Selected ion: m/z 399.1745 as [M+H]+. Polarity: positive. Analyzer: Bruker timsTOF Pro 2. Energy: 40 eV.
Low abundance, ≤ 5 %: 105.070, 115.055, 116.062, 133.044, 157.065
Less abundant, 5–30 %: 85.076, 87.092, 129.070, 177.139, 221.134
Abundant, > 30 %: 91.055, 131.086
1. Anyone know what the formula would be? C22H26N2O3S
2. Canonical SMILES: O=C(Cc1ccc2c(c1)CCC2)N1CCN(S(=O)(=O)Cc2ccccc2)CC1
